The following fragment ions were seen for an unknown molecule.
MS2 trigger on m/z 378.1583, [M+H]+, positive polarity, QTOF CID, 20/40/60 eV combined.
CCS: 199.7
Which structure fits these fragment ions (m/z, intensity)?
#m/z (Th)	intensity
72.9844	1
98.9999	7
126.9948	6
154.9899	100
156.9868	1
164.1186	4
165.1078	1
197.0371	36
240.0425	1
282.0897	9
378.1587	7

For [M+H]+ the neutral molecule weighs 378.1583 - 1.0073 = 377.1510.
95 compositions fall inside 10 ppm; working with C19H24ClN3O3 (+1.1 ppm; RDBE 9).
Fragment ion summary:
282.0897 C14H17ClNO3+, loss of C5H8N2
197.0371 C10H10ClO2+, loss of C9H15N3O
164.1186 C9H14N3+, loss of C10H11ClO3
154.9899 C7H4ClO2+, loss of C12H21N3O
126.9948 C6H4ClO+, loss of C13H21N3O2
98.9999 C5H4Cl+, loss of C14H21N3O3
Fragmentation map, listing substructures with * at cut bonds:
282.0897 *C1OCCC1NC(=O)c1ccc(OC(C)C)cc1Cl
197.0371 *C(=O)c1ccc(OC(C)C)cc1Cl
154.9899 *Oc1ccc(C(*)=O)c(Cl)c1
126.9948 *Oc1ccc(*)c(Cl)c1
Taken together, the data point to Cc1nn(C)cc1C1OCCC1NC(=O)c1ccc(OC(C)C)cc1Cl (C19H24ClN3O3).
